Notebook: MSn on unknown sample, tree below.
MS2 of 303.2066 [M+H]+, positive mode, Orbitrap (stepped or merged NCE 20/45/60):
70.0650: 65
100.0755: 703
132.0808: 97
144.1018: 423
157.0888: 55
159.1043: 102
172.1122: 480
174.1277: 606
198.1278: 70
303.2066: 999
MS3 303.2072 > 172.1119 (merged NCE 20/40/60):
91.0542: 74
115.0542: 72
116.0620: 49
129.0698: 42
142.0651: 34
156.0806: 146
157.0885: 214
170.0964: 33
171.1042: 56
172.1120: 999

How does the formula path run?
C18H27N2O2+ -(C6H13NO2)-> C12H14N+
Q: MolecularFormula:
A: C18H26N2O2
Q: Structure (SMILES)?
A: Cc1ccc2c(c1)c(C)c(C)n2CC(O)CN1CCOCC1
